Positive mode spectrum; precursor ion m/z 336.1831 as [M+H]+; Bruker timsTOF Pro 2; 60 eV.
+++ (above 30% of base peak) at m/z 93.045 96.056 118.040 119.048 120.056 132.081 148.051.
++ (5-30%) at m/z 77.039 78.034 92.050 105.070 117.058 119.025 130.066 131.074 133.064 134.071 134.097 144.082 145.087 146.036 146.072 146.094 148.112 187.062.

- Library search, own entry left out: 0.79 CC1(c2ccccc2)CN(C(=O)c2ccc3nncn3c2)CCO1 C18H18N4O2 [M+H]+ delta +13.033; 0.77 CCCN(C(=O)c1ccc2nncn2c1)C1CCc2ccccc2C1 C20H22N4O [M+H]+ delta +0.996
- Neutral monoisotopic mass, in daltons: 335.1746
- Which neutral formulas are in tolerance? C8H24ClF2N9O (-0.6 ppm), C13H26ClF4N3 (+2.0 ppm), C19H21N5O (+3.6 ppm), C11H22F5N5O (+4.1 ppm), C15H26FNO6 (+4.2 ppm); 25 CHNOPSFCl formulas within 10 ppm
- MolecularFormula: C19H21N5O
- PRECURSOR_FORMULA: C19H22N5O+
- Main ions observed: 148.051 C7H6N3O+, 132.081 C9H10N+, 120.056 C6H6N3+, 118.040 C6H4N3+, 93.045 C5H5N2+
- What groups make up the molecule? amide, aniline nitrogen, benzene ring, pyridine, piperazine
- What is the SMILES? Cc1ccc(C)c(N2CCN(C(=O)c3ccc4nncn4c3)CC2)c1
